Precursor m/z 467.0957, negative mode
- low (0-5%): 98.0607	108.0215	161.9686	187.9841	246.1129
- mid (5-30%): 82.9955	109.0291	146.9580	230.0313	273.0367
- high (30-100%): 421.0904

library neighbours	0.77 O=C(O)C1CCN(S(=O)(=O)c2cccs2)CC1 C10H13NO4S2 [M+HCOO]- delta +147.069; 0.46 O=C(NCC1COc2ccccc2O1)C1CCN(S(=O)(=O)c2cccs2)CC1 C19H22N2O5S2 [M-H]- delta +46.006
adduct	[M+HCOO]-
neutral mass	422.0970
formula	C19H22N2O5S2
fragments	421.0904 C19H21N2O5S2-; 273.0367 C10H13N2O3S2-; 230.0313 C9H12NO2S2-; 146.9580 C4H3O2S2-; 109.0291 C6H5O2-
neutral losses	CH2O2 (formic acid from the adduct) to 421.0904
groups	amide, sulfonamide, benzene ring, piperidine, thiophene
smiles	O=C(NCC1COc2ccccc2O1)C1CCCN(S(=O)(=O)c2cccs2)C1
instrument	Bruker timsTOF Pro 2
collision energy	stepped 20/40/60 eV
ccs	206.2
